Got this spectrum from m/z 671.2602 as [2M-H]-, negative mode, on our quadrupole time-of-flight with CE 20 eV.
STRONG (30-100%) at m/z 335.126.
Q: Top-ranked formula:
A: C17H16N6O2
